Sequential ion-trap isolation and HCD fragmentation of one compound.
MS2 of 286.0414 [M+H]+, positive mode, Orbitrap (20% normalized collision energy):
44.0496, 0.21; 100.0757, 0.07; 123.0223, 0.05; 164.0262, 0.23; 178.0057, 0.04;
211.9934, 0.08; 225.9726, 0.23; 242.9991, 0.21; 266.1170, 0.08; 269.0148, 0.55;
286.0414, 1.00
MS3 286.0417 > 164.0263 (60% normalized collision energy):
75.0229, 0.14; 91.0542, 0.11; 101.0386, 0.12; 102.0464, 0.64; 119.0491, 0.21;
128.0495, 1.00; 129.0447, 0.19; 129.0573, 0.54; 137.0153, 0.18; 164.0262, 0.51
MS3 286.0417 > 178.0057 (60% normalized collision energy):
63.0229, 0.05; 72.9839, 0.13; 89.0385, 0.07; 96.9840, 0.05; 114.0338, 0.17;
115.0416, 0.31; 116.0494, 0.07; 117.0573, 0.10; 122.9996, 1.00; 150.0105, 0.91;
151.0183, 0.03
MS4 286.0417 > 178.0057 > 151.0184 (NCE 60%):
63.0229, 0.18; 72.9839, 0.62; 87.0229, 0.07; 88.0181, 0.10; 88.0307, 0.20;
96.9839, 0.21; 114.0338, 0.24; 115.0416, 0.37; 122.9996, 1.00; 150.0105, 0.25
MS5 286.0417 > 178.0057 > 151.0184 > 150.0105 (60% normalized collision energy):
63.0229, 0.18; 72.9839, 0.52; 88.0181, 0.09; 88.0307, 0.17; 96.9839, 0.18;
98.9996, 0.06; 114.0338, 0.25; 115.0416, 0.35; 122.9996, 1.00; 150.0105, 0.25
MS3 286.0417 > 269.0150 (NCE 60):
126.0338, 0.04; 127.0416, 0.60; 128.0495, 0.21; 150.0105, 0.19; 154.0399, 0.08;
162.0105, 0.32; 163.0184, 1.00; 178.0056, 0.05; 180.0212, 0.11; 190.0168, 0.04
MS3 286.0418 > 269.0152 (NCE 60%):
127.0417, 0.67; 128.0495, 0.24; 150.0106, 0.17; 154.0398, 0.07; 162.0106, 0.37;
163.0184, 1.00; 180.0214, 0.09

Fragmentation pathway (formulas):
C11H13ClN3O2S+ -(C2H6N2O2S)-> C9H7ClN+
C11H13ClN3O2S+ -(H3N)-> C11H10ClN2O2S+
C11H13ClN3O2S+ -(H3N)-> C11H10ClN2O2S+
Elemental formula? C11H12ClN3O2S. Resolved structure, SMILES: NCCNS(=O)(=O)c1ccc(Cl)c2ccncc12.
